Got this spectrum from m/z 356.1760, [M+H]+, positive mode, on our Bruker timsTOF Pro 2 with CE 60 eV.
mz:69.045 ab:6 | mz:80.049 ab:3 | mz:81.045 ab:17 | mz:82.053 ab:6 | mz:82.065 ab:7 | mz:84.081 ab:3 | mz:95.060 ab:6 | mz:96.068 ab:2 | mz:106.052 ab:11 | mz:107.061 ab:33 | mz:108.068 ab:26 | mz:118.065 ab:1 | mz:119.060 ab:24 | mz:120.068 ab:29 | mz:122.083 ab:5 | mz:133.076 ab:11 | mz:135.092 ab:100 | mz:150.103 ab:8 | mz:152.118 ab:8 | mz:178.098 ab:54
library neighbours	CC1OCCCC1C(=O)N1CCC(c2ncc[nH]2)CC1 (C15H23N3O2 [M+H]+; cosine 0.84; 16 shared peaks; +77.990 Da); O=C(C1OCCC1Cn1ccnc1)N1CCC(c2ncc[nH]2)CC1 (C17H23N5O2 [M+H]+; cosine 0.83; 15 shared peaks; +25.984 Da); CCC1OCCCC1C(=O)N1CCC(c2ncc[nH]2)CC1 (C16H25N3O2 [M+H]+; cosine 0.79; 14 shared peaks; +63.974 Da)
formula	C15H25N5O3S
precursor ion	C15H26N5O3S+
fragments	178.098 C9H12N3O+; 135.092 C8H11N2+; 120.068 C7H8N2+; 119.060 C7H7N2+; 108.068 C6H8N2+; 107.061 C6H7N2+; 106.052 C6H6N2+; 81.045 C4H5N2+
smiles	CS(=O)(=O)N1CCC(CNC(=O)N2CCC(c3ncc[nH]3)CC2)C1
